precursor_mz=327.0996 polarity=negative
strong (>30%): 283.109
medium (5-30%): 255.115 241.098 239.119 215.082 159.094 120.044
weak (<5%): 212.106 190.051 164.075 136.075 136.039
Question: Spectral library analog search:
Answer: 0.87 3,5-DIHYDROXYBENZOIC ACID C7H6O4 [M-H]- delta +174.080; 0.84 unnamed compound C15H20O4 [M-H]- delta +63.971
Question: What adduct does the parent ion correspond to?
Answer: [M-H]-
Question: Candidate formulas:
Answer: C8H18F2N8S2 (+1.5 ppm), C17H16N2O5 (+2.9 ppm), C9H18ClF5N4O (-6.3 ppm), C13H26FO2PS2 (-8.3 ppm); 66 CHNOPSFCl formulas within 10 ppm
Question: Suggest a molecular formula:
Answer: C17H16N2O5
Question: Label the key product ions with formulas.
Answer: 283.109 C16H15N2O3-, 255.115 C15H15N2O2-, 241.098 C14H13N2O2-, 239.119 C15H15N2O-, 215.082 C12H11N2O2-, 159.094 C10H11N2-, 120.044 C7H6NO-
Question: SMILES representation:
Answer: CC1CC(NC(=O)c2ccc(C(=O)O)o2)C(=O)N1c1ccccc1
Question: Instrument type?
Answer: Bruker timsTOF Pro 2
Question: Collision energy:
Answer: 20 eV
Question: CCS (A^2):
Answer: 187.8
